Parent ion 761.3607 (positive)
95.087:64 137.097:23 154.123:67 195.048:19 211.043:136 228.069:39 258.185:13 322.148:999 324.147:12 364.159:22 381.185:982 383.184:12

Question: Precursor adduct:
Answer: [2M+H]+
Question: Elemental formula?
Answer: C19H28N2O4S
Question: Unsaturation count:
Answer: 7
Question: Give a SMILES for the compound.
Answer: CC1(C)Cc2cccc(S(=O)(=O)NC(CC(N)=O)C3CCCCC3)c2O1
Question: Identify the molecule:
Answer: 3-cyclohexyl-3-(2,2-dimethyl-2,3-dihydro-1-benzofuran-7-sulfonamido)propanamide
Question: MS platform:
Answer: Bruker timsTOF Pro 2
Question: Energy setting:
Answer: 20/40/60 eV combined
Question: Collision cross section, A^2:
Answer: 268.4
